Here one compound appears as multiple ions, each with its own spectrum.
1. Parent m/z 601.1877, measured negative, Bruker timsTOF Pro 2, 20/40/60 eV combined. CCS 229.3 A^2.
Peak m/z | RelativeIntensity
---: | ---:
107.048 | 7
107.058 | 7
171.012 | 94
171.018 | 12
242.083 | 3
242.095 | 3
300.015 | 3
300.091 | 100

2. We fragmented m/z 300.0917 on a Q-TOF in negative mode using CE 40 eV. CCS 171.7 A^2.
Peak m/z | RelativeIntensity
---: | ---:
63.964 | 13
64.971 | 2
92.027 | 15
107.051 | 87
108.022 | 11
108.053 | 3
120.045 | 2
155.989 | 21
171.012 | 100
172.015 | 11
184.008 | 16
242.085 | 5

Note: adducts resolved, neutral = 301.0975 from 601.1877 as [2M-H]-; 301.0990 from 300.0917 as [M-H]-.
Q: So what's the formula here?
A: C13H19NO5S
Q: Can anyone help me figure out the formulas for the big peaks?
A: from the [2M-H]- precursor, 300.091 C13H18NO5S-, 171.012 C7H7O3S-, 107.048 C7H7O-
Q: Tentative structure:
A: COc1ccc(S(=O)(=O)N(CC(=O)O)CC(C)C)cc1
